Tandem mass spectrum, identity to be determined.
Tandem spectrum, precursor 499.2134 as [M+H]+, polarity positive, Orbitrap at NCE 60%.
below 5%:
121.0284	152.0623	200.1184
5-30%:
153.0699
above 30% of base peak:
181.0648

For [M+H]+ the neutral molecule weighs 499.2134 - 1.0073 = 498.2061.
Formula: C32H26N4O2, +1.1 ppm, RDBE 22 (one of 159 candidates at 5 ppm).
The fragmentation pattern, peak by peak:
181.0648 C13H9O+, loss of C19H18N4O
153.0699 C12H9+, loss of C20H18N4O2
Substructures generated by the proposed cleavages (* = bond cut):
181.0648 *C(=O)c1ccccc1-c1ccccc1
153.0699 *c1ccccc1-c1ccccc1
The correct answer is Conivaptan, C32H26N4O2, SMILES Cc1nc2c([nH]1)CCN(C(=O)c1ccc(NC(=O)c3ccccc3-c3ccccc3)cc1)c1ccccc1-2.
